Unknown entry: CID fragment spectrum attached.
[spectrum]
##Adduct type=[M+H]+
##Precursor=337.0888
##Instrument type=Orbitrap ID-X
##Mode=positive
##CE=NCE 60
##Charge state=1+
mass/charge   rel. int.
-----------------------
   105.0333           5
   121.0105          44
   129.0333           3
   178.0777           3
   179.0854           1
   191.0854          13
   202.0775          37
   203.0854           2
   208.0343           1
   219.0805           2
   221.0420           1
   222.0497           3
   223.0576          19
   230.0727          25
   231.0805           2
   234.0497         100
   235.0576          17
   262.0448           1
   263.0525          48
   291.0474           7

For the [M+H]+ case the neutral comes to 337.0888 - 1.0073 = 336.0815 Da.
Even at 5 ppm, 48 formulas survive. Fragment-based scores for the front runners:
C20H16O3S -1.5 ppm, 100%
C14H17N4O2PS +1.6 ppm, 100%
C13H13FN6O2S +3.1 ppm, 100%
Tie-break: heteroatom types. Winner C20H16O3S (-1.5 ppm, RDBE 13); runner-up C14H17N4O2PS needs more element kinds.
Can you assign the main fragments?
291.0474 C18H11O2S+, loss of ethanol (C2H6O)
263.0525 C17H11OS+, loss of C3H6O2
235.0576 C16H11S+, loss of C4H6O3
234.0497 C16H10S+, loss of C4H7O3
Which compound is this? ethyl 2-oxo-4,6-diphenyl-2H-thiopyran-3-carboxylate, C20H16O3S, SMILES CCOC(=O)c1c(-c2ccccc2)cc(-c2ccccc2)sc1=O.
